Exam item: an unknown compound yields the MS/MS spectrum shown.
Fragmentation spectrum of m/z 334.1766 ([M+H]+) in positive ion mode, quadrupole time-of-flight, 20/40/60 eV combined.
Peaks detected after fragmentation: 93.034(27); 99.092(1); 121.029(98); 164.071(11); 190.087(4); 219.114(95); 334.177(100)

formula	C17H23N3O4
smiles	O=C(CN1CCN(C(=O)c2cccc(O)c2)CC1)N1CCOCC1
name	2-[4-(3-hydroxybenzoyl)piperazin-1-yl]-1-(morpholin-4-yl)ethan-1-one
